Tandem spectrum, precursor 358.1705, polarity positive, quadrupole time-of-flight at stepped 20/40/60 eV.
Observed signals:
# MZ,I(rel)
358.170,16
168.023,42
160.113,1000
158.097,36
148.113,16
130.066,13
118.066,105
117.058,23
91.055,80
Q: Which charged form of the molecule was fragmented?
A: [M+H]+
Q: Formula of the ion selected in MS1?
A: C18H24N5OS+
Q: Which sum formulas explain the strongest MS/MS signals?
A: 168.023 C6H6N3OS+, 160.113 C11H14N+, 158.097 C11H12N+, 118.066 C8H8N+, 91.055 C7H7+
Q: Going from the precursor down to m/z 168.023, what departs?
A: C12H18N2
Q: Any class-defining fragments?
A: 91.055 = benzyl/tropylium
Q: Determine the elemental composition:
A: C18H23N5OS
Q: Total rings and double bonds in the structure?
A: 10
Q: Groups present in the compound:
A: aniline nitrogen, urea, benzene ring, pyrrolidine
Q: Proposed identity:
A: 3-(5-cyclopropyl-1,3,4-thiadiazol-2-yl)-1-methyl-1-{[2-(pyrrolidin-1-yl)phenyl]methyl}urea
Q: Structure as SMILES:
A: CN(Cc1ccccc1N1CCCC1)C(=O)Nc1nnc(C2CC2)s1
